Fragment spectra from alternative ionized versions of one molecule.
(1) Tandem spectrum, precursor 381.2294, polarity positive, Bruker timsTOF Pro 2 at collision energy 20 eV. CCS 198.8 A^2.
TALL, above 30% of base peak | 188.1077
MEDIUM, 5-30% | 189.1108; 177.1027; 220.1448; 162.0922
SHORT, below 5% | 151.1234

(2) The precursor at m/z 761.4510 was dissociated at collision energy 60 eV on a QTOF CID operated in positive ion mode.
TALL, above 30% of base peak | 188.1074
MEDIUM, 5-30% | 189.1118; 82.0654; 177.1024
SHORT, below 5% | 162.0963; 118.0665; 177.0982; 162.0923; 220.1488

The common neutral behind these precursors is 380.2221 from 381.2294 as [M+H]+; 380.2219 from 761.4510 as [2M+H]+.
What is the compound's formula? C22H28N4O2
Label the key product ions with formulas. from the [M+H]+ precursor, 220.1448 C12H18N3O+; 188.1077 C12H14NO+; 177.1027 C10H13N2O+; 162.0922 C10H12NO+
Please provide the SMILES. c1cc(C(C)NC(=O)N2CCC(n3cccc3)CC2)ccc1N1CCCC1=O
